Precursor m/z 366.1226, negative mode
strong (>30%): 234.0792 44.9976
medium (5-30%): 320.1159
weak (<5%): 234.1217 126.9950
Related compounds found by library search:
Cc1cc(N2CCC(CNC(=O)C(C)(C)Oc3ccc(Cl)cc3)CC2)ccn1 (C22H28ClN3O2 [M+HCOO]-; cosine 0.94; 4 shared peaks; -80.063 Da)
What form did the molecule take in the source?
[M+HCOO]-
Formulas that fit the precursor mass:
C16H20ClN3O2 (0.0 ppm), C14H16FN5O3 (+2.1 ppm), C12H18F3N5S (+2.8 ppm), C11H23ClF3N3S (-2.9 ppm), C12H21FN3O4P (-3.0 ppm); 21 CHNOPSFCl formulas within 5 ppm
Top-ranked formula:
C16H20ClN3O2
Assign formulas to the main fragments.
320.1159 C16H19ClN3O2-
Substructure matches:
amide, benzene ring, imidazole, aryl chloride
Which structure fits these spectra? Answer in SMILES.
c1cn(CCCNC(=O)C(C)(C)Oc2ccc(Cl)cc2)cn1
Which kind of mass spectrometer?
Orbitrap ID-X
Which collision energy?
NCE 20%
